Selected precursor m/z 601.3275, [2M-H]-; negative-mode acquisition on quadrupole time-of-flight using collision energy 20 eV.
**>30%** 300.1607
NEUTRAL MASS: 301.1678
FORMULA: C18H23NO3
